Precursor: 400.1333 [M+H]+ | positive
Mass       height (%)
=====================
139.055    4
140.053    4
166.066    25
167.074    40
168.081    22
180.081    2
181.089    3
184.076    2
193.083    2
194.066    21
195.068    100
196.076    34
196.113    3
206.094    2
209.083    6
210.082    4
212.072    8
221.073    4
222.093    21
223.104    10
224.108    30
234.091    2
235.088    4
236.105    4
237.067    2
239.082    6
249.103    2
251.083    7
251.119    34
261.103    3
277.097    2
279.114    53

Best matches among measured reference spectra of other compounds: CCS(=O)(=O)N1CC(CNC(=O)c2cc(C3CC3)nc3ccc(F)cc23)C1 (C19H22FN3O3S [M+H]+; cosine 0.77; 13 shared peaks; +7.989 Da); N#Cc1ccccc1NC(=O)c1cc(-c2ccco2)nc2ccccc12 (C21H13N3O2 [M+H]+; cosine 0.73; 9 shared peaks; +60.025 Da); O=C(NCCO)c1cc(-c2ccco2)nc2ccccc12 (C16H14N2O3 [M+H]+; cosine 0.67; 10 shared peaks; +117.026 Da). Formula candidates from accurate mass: C11H23FN7O4PS (+1.6 ppm), C20H21N3O4S (+1.9 ppm), C21H22FN3S2 (+5.3 ppm), C23H15F2N5 (-8.8 ppm); 146 CHNOPSFCl formulas within 10 ppm. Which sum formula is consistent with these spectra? C20H21N3O4S. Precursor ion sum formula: C20H22N3O4S+. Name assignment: N-{[1-(ethanesulfonyl)azetidin-3-yl]methyl}-2-(furan-2-yl)quinoline-4-carboxamide. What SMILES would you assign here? CCS(=O)(=O)N1CC(CNC(=O)c2cc(-c3ccco3)nc3ccccc23)C1. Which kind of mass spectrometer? Bruker timsTOF Pro 2. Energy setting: 60 eV. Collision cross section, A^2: 189.6.
